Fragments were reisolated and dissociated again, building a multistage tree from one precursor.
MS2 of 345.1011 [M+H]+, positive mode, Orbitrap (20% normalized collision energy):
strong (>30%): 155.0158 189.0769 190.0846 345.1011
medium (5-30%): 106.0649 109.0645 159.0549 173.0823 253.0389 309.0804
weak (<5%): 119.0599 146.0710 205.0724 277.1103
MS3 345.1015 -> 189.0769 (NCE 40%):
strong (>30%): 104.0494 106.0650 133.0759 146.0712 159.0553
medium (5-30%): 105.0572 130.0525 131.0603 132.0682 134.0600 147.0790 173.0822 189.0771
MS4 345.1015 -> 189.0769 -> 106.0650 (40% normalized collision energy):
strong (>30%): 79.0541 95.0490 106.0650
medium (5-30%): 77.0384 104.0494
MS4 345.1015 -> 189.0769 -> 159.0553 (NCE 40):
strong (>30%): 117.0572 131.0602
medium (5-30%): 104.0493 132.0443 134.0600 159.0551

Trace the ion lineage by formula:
C16H17N4O3S+ -(C7H8O2S)-> C9H9N4O+ -(C2HN3O)-> C7H8N+
C16H17N4O3S+ -(C7H8O2S)-> C9H9N4O+ -(H2N2)-> C9H7N2O+
- Which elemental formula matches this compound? C16H16N4O3S
- Resolved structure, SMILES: Cc1ccc(S(=O)(=O)Nc2cccc(-n3cn[nH]c3=O)c2C)cc1
